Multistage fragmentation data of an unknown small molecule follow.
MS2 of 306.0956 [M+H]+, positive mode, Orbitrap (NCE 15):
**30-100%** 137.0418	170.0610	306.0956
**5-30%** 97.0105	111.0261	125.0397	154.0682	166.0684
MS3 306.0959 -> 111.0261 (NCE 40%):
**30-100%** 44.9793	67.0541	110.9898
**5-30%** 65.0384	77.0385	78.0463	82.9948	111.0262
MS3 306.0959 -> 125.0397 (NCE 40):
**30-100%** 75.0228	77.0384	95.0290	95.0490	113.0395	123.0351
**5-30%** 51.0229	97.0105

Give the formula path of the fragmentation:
C16H17FNO2S+ -(C10H10FNO2)-> C6H7S+
C16H17FNO2S+ -(C9H11NOS)-> C7H6FO+
{"formula": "C16H16FNO2S", "smiles": "O=C(COc1ccccc1F)NCC1(c2cccs2)CC1"}
